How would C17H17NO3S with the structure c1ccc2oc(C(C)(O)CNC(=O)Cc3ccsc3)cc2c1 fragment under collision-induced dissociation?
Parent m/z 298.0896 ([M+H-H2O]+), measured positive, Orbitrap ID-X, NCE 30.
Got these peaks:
- +++ (30-100%): 174.091 [C11H12NO+]
- ++ (5-30%): 97.010 [C5H5S+],133.065 [C9H9O+]
- + (0-5%): 152.016 [C7H6NOS+]
